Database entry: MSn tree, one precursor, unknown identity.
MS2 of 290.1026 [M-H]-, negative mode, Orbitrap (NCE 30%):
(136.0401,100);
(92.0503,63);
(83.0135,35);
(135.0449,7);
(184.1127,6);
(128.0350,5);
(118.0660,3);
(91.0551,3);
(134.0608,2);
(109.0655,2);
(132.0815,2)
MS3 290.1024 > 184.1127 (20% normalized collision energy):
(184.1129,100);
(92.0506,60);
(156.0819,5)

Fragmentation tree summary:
C15H16NO5- -(C2H2O5)-> C13H14N-
Formula: C15H17NO5
Class: Benzoic acids and derivatives
Smiles: CC=CC(O)C1OC(=O)CC1Nc1ccc(C(=O)O)cc1
